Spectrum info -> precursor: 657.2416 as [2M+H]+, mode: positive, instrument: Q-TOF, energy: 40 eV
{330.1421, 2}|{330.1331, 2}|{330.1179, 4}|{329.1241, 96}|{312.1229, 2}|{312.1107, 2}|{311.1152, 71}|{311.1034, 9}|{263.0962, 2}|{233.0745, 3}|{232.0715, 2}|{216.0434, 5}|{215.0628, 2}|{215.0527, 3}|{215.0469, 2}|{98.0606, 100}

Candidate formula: C16H16N4O4
Rings/DBs: 11
Top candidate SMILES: C1(=O)CC(NC(=O)c2cc(C(=O)O)nn2-c2ccccc2)CN1C
